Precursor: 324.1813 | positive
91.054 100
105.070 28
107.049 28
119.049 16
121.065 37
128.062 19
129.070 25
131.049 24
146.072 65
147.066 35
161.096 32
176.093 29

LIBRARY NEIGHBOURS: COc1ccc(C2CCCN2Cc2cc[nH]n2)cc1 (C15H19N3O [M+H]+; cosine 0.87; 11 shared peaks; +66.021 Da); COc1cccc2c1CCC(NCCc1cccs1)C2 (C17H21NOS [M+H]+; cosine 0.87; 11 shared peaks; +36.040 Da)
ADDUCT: [M+H]+
FORMULA: C18H21N5O
FRAGMENTS: 147.066 C7H7N4+; 121.065 C8H9O+; 91.054 C7H7+
RDBE: 11
SMILES: c1c(OC)cccc1C1CCCN1c1nc(C)nc2c1cnn2C
INSTRUMENT: Orbitrap ID-X
COLLISION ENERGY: 60% (normalized)
